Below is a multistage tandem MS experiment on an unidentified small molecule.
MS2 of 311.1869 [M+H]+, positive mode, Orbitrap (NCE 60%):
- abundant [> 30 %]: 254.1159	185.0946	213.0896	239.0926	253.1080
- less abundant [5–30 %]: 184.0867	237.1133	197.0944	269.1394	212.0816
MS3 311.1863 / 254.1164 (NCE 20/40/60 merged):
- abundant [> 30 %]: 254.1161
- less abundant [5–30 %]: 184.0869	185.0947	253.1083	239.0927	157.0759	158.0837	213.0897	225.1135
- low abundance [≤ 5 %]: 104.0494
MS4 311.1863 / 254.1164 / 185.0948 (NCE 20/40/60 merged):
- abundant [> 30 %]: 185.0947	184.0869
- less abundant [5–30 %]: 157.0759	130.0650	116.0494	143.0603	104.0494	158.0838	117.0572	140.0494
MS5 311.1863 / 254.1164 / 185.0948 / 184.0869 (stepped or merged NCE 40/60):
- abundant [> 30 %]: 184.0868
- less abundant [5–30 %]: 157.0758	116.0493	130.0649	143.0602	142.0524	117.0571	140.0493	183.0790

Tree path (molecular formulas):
C18H23N4O+, minus C4H9 gives C14H14N4O+, minus C3H3NO gives C11H11N3+, minus H gives C11H10N3+
- Which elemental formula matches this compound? C18H22N4O
- Proposed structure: c1(OC)ccccc1-c1c(C)nn2c(NC(C)C)cc(C)nc12
